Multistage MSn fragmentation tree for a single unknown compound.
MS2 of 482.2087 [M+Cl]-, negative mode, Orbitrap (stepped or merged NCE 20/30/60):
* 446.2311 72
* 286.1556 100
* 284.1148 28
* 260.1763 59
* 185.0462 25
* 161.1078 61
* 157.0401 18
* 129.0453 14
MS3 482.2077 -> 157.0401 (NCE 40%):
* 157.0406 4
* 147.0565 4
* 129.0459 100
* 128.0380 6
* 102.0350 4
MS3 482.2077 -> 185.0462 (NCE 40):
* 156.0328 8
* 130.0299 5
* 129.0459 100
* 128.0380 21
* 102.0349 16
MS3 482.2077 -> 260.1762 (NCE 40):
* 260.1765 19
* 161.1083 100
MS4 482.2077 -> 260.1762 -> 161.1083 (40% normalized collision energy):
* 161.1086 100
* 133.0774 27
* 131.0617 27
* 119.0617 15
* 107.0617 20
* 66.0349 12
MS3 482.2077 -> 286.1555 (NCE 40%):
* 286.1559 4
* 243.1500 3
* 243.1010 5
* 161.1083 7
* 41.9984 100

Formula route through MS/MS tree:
C24H29ClN7O2- -(C15H24ClN3O)-> C9H5N4O-
C24H29ClN7O2- -(C9H7ClN4O)-> C15H22N3O- -(C5H9NO)-> C10H13N2-
{"formula": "C24H29N7O2", "smiles": "n1ncn(-c2ccc(CC(=O)NC(CCC)C(=O)Nc3cccc(N4CCCC4)c3)cc2)n1"}
